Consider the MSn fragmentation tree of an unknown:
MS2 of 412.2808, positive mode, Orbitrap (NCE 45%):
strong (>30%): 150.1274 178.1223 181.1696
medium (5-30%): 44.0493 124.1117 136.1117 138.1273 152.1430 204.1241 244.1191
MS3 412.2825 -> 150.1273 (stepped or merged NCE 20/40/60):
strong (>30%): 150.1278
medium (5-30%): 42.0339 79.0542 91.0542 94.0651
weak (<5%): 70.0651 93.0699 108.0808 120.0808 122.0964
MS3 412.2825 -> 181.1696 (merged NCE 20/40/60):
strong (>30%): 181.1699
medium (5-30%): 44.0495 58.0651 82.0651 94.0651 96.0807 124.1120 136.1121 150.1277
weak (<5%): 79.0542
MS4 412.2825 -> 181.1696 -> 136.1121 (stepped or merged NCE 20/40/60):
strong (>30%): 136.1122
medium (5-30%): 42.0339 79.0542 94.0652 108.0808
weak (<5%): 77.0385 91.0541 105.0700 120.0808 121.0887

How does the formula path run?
C22H34N7O+ -(C12H18N6O)-> C10H16N+
C22H34N7O+ -(C11H13N5O)-> C11H21N2+ -(C2H7N)-> C9H14N+
Anyone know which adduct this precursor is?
[M+H]+
Provide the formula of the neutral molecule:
C22H33N7O
Structure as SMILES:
Cc1cc(C)nc(-n2nc(C)cc2NC(=O)CN2CCCC3(CCN(C)CC3)C2)n1
